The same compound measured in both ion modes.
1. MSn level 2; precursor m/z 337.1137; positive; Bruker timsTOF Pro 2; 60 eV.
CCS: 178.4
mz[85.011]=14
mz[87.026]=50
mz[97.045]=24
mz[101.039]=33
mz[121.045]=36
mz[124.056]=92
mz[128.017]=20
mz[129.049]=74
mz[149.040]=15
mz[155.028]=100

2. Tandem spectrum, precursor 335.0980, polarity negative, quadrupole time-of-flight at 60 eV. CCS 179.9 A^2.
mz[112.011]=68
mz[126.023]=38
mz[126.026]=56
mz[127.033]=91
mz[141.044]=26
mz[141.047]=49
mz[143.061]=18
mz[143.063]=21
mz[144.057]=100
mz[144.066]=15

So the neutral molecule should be 336.1064 from 337.1137 as [M+H]+, 336.1053 from 335.0980 as [M-H]-.
Formula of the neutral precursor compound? C15H17FN4O2S
Fragmentation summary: from the [M-H]- precursor, 127.033 C5H7N2S-, 126.026 C5H6N2S-
Suggested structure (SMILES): Cc1nc(NC(=O)CC(NC(N)=O)c2ccccc2F)sc1C
